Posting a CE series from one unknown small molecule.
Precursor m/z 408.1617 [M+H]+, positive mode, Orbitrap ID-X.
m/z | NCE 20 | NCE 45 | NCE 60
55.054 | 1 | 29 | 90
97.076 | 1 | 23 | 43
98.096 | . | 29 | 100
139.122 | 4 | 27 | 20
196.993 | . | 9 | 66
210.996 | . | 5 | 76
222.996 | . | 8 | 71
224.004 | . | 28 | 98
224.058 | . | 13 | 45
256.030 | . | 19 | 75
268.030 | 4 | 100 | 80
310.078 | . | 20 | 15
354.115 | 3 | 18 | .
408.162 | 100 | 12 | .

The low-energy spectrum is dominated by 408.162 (C19H27ClN5OS+), the high-energy spectrum by 98.096 (C6H12N+).
Formula: C19H26ClN5OS
Smiles: C1CC1CN1CCN(Cc2cc3nc(Cl)nc(N4CCOCC4)c3s2)CC1
